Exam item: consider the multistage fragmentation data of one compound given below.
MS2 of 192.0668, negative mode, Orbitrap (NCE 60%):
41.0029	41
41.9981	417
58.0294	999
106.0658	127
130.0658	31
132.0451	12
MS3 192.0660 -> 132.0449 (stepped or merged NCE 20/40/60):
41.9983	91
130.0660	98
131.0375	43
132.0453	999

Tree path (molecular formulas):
C10H10NO3- -(C2H4O2)-> C8H6NO-
adduct: [M-H]-
formula: C10H11NO3
smiles: CC(=O)Nc1cccc(C(=O)O)c1C
name: 3-ACETAMIDO-2-METHYLBENZOIC ACID
